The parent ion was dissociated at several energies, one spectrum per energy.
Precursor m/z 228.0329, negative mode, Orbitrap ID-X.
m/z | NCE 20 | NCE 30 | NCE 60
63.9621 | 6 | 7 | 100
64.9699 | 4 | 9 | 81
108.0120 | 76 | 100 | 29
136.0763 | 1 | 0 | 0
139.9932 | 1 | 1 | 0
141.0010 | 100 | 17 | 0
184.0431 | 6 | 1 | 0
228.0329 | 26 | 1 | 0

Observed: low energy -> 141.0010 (C6H5O2S-) base peak; high energy -> 63.9621 (O2S-) base peak.
{"adduct": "[M-H]-", "formula": "C9H11NO4S", "smiles": "CN(C)S(=O)(=O)c1cccc(C(=O)O)c1"}
